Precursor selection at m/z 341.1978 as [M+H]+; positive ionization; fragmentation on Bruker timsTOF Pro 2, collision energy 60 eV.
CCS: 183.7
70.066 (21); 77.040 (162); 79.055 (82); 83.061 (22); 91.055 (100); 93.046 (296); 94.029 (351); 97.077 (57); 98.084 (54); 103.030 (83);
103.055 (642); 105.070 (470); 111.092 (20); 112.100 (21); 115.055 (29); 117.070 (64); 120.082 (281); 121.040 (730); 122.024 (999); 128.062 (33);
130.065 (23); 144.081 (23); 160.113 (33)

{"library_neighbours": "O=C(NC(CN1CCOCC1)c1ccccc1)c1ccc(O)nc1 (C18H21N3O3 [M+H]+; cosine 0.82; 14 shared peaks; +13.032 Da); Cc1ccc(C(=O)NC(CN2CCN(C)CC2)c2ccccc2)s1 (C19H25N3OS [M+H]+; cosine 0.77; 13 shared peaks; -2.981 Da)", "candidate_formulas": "C19H24N4O2 (+1.8 ppm), C15H32O6S (-4.2 ppm), C14H24F4N4O (+5.6 ppm), C18H28O6 (+5.7 ppm); 37 CHNOPSFCl formulas within 10 ppm", "formula": "C19H24N4O2", "groups": "amide, tertiary amine, benzene ring, pyridine, piperazine", "smiles": "CN1CCN(CC(NC(=O)c2cccnc2O)c2ccccc2)CC1"}
